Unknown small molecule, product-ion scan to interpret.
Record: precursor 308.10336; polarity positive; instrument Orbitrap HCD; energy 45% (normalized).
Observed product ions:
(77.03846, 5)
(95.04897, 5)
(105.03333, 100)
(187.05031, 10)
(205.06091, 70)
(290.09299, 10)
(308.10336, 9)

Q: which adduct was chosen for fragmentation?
[M+H]+
Suggest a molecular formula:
C17H13N3O3
What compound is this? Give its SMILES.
Cc1nc(NC(=O)c2ccccc2)nc2cc3c(cc12)OCO3
